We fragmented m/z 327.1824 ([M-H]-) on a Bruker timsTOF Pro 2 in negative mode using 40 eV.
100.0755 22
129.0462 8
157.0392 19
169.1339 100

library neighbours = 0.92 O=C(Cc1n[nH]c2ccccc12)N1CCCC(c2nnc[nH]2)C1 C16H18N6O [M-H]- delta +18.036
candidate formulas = C18H24N4O2 (-0.8 ppm), C10H26ClFN8O (-1.6 ppm), C11H29FN6S2 (+5.4 ppm), C11H29N4O5P (+6.5 ppm); 29 CHNOPSFCl formulas within 10 ppm
formula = C18H24N4O2
fragments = 169.1339 C9H17N2O-, 157.0392 C9H5N2O-, 129.0462 C8H5N2-, 100.0755 C5H10NO-
smiles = CCCNC(=O)C1CCCN(C(=O)Cc2ccc3cn[nH]c3c2)C1
